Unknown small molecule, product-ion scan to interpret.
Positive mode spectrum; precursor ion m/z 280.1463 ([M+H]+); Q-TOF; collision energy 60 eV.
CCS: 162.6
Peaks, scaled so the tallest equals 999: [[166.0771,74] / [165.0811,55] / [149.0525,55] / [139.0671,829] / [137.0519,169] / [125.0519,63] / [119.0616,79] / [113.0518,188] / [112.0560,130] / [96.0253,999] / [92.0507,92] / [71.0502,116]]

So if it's [M+H]+, the molecule itself is 280.1463 - 1.0073 = 279.1390 Da.
14 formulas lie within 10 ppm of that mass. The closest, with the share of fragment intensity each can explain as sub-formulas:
C7H18FN9S +0.1 ppm, 85%
C14H18FN3O2 +2.6 ppm, 100%
C7H15F2N9O +8.1 ppm, 89%
C9H21N5O3S +9.0 ppm, 87%
Scoring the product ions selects C14H18FN3O2 (mass error +2.6 ppm, RDBE 7).
Which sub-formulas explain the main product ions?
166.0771 C8H9FN3+, loss of C6H10O2
149.0525 C8H6FN2+, loss of C6H13NO2
139.0671 C7H8FN2+, loss of C7H11NO2
137.0519 C7H6FN2+, loss of C7H13NO2
125.0519 C6H6FN2+, loss of C8H13NO2
113.0518 C5H6FN2+, loss of C9H13NO2
96.0253 C5H3FN+, loss of C9H16N2O2
71.0502 C4H7O+, loss of C10H12FN3O
Fragments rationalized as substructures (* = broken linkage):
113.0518 *N(*)c1cccc(F)n1
96.0253 *c1cccc(F)n1
71.0502 *C1CCCO1
Identity: 1-(6-fluoropyridin-2-yl)-4-(oxolane-2-carbonyl)piperazine, C14H18FN3O2, structure O=C(C1CCCO1)N1CCN(c2cccc(F)n2)CC1.
